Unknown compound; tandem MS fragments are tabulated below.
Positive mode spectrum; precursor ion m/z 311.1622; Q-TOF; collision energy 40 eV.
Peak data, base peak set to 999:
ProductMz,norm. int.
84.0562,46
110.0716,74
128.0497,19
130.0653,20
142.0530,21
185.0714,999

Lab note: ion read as [M+H]+, so M = 311.1622 - 1.0073 = 310.1549 Da.
We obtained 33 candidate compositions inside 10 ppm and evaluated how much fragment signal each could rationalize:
C8H20ClFN10 +1.4 ppm, 98%
C16H18N6O +2.3 ppm, 100%
C11H18F4N6 +6.5 ppm, 97%
C9H23N6O4P +9.9 ppm, 97%
Record: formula C16H18N6O; mass accuracy +2.3 ppm; RDBE 11; chosen by fragment support.
Given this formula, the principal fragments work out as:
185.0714 C11H9N2O+, loss of C5H10N4
110.0716 C5H8N3+, loss of C11H11N3O
84.0562 C3H6N3+, loss of C13H13N3O
Solution: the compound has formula C16H18N6O and SMILES Cc1cn(-c2ccccc2)nc1C(=O)NC(C)c1nncn1C.
